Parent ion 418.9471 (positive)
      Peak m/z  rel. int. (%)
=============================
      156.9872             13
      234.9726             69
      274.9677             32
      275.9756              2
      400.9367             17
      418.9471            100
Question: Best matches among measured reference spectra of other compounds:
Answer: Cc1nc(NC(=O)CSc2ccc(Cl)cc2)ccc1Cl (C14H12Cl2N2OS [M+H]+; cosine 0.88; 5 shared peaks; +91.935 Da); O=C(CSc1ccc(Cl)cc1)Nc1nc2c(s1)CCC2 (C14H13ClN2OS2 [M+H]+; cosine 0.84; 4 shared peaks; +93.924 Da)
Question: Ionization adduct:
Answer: [M+H]+
Question: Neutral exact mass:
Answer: 417.9404
Question: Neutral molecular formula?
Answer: C14H12ClIN2OS
Question: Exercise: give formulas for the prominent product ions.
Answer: 400.9367 C14H11ClIN2S+, 274.9677 C8H8IN2O+, 234.9726 C6H8IN2+, 156.9872 C7H6ClS+
Question: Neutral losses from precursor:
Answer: H2O (water) to 400.9367
Question: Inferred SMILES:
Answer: Cc1cc(I)cnc1NC(=O)CSc1ccc(Cl)cc1
Question: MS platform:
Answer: Orbitrap ID-X
Question: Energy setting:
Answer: NCE 20
